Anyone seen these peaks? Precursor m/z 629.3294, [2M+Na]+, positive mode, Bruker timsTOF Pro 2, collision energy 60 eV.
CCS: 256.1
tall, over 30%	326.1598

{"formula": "C15H21N5O2", "fragments": "326.1598 C15H21N5NaO2+", "rdbe": "8"}
